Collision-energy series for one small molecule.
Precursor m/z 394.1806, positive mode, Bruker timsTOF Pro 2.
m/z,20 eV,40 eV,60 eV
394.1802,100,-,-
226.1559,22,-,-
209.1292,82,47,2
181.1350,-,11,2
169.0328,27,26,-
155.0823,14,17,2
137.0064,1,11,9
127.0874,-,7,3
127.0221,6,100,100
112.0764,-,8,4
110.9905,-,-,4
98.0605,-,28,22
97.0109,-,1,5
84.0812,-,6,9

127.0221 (C6H7OS+) becomes the base peak at high energy, while 394.1802 (C19H28N3O4S+) holds that role at low energy.
What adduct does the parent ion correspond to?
[M+H]+
Based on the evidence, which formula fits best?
C19H27N3O4S
Give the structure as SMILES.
COC(=O)CC(NC(=O)C1CCCN(C(=O)N2CCCC2)C1)c1cccs1
Compound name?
methyl 3-{[1-(pyrrolidine-1-carbonyl)piperidin-3-yl]formamido}-3-(thiophen-2-yl)propanoate
